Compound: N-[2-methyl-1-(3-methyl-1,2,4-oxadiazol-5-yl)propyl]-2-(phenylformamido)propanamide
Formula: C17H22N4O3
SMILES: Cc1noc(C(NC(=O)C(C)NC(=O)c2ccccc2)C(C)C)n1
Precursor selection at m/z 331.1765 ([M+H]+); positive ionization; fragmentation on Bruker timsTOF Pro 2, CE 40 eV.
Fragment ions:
strong (>30%): 105.0339 [C7H5O+]
medium (5-30%): 77.0388 [C6H5+] 148.0759 [C9H10NO+]
weak (<5%): 72.0811 [C4H10N+]
CCS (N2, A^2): 177.2
